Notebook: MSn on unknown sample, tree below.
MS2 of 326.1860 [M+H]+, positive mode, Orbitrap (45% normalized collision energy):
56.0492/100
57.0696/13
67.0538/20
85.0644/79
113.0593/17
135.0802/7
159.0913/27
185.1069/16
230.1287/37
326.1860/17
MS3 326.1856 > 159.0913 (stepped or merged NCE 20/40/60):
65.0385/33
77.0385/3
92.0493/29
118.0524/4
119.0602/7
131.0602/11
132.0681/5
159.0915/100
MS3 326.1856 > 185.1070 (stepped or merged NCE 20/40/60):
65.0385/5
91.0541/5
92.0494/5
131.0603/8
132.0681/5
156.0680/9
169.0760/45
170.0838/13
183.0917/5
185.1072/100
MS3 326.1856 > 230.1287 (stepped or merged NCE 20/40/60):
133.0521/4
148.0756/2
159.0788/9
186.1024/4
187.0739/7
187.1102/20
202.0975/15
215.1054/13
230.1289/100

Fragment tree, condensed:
C19H24N3O2+ -(C9H13NO2)-> C10H11N2+
C19H24N3O2+ -(C7H11NO2)-> C12H13N2+
C19H24N3O2+ -(C6H8O)-> C13H16N3O+
1. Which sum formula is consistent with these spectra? C19H23N3O2
2. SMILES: C1(C(=O)N2CC(n3c(C4CC4)nc4ccccc43)C2)CCOCC1
